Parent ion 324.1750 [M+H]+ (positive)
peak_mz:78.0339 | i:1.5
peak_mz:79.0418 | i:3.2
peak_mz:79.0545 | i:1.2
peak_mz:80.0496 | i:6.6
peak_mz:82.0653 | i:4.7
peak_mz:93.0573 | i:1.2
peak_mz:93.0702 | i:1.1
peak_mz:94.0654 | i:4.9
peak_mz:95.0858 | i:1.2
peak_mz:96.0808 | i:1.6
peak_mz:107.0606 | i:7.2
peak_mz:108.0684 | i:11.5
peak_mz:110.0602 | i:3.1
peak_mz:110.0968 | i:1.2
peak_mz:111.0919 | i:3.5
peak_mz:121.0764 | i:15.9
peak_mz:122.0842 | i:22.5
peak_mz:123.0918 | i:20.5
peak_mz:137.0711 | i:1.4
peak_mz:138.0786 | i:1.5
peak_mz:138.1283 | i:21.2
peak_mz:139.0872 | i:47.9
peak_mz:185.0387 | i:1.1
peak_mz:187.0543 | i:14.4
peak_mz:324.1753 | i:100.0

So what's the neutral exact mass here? 323.1667. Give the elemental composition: C16H25N3O2S. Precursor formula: C16H26N3O2S+. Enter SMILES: CN(C)c1ccc(S(=O)(=O)N2CCCC3(CCCC3)C2)cn1. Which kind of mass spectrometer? Bruker timsTOF Pro 2. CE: 20/40/60 eV combined. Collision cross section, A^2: 182.2.
